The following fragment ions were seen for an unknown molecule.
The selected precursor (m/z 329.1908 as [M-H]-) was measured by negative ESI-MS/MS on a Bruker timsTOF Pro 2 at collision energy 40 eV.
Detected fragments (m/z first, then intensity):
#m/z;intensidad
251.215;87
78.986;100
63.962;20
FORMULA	C16H30N2O3S
SMILES	CS(=O)(=O)N1CCCCC1C(=O)NCC1CCCCCCC1
